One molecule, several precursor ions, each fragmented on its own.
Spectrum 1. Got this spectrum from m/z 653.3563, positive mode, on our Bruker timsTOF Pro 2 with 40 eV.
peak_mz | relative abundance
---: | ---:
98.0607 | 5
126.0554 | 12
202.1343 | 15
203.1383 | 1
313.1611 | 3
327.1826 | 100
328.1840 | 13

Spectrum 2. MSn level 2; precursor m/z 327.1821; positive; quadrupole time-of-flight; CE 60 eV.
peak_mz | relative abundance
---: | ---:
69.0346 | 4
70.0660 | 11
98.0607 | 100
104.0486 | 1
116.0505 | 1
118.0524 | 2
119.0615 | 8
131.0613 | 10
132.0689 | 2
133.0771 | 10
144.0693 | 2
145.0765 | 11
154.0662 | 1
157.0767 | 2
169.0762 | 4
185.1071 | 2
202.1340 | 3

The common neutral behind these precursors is 326.1745 from 653.3563 as [2M+H]+; 326.1748 from 327.1821 as [M+H]+.
- What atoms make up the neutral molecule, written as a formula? C18H22N4O2
- Fragment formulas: from the [2M+H]+ precursor, 327.1826 C18H23N4O2+, 202.1343 C12H16N3+, 126.0554 C6H8NO2+, 98.0607 C5H8NO+
- Putative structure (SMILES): N1(C(=O)CN2CCCC2=O)CCCC(c2c[nH]c3ncccc23)C1
- Name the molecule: 1-[2-oxo-2-(3-{1H-pyrrolo[2,3-b]pyridin-3-yl}piperidin-1-yl)ethyl]pyrrolidin-2-one
